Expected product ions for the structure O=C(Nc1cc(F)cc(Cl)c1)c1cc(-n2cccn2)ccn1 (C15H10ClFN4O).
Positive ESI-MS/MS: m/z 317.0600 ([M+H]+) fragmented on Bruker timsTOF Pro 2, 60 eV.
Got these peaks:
{MZ = 69.045, RelativeIntensity = 0.32, ann = C3H5N2+ / MZ = 75.010, RelativeIntensity = 0.11 / MZ = 76.018, RelativeIntensity = 1.00, ann = C5H2N+ / MZ = 90.034, RelativeIntensity = 0.16, ann = C6H4N+ / MZ = 117.045, RelativeIntensity = 0.23 / MZ = 143.048, RelativeIntensity = 0.02 / MZ = 144.056, RelativeIntensity = 0.82, ann = C8H6N3+}
